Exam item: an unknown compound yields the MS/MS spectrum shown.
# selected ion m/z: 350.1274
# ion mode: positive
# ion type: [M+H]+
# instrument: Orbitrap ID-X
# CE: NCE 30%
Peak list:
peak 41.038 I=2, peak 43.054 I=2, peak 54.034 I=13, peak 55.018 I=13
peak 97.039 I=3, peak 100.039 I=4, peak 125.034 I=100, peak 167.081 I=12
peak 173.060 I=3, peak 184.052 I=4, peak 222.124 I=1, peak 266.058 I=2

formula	C17H20ClN3O3
smiles	CC1CN(C(=O)CCc2nc(C(C)C)no2)c2cccc(Cl)c2O1
